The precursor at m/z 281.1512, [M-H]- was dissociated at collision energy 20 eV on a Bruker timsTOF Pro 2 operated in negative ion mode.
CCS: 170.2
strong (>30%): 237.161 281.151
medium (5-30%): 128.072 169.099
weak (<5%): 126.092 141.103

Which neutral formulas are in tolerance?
C14H22N2O4 (+1.8 ppm), C12H24F2N2OS (+2.6 ppm), C12H27O5P (-4.0 ppm), C8H23N6O3P (+5.5 ppm), C14H23ClN4 (-9.4 ppm); 17 CHNOPSFCl formulas within 10 ppm
Empirical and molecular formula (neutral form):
C14H22N2O4
Which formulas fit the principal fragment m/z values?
237.161 C13H21N2O2-; 169.099 C8H13N2O2-; 128.072 C6H10NO2-
In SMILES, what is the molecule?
O=C(O)CC1CCCN1C(=O)CN1CCCCCC1=O
